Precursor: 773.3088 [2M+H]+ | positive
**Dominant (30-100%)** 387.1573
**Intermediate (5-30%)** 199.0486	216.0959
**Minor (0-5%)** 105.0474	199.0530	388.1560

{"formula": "C21H18N6O2", "precursor_ion": "C42H37N12O4+", "fragments": "387.1573 C21H19N6O2+", "groups": "amide; benzene ring", "smiles": "Cc1nnc(-c2cccc(NC(=O)c3ccc(=O)n(-c4ccccc4)n3)c2)n1C", "name": "N-[3-(4,5-dimethyl-4H-1,2,4-triazol-3-yl)phenyl]-6-oxo-1-phenyl-1,6-dihydropyridazine-3-carboxamide", "instrument": "Bruker timsTOF Pro 2", "collision_energy": "60 eV", "ccs": "278.3"}
